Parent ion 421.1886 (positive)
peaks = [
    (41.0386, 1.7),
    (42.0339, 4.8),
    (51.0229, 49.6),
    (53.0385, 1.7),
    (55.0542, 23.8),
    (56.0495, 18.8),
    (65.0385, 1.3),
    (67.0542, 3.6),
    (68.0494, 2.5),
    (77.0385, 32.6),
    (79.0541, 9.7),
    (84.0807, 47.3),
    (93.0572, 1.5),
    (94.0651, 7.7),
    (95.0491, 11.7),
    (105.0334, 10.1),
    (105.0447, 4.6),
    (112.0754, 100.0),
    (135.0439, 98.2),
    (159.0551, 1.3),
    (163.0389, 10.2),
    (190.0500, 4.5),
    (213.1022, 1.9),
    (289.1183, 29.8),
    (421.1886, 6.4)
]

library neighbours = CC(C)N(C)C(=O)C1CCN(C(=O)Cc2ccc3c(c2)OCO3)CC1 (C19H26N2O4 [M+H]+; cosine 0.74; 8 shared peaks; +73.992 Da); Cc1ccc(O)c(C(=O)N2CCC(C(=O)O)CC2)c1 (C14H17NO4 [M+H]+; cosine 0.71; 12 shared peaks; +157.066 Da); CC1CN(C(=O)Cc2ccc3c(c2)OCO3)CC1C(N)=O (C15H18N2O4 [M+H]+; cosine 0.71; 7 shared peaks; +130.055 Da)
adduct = [M+H]+
formula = C23H24N4O4
smiles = Cc1ccccc1-c1noc(N2CCC(C(=O)NCc3ccc4c(c3)OCO4)CC2)n1
name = N-[(2H-1,3-BENZODIOXOL-5-YL)METHYL]-1-[3-(2-METHYLPHENYL)-1,2,4-OXADIAZOL-5-YL]PIPERIDINE-4-CARBOXAMIDE
instrument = Orbitrap ID-X, MSn scans merged into one pseudo-MS2
collision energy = stepped or merged NCE 20/30/40/60
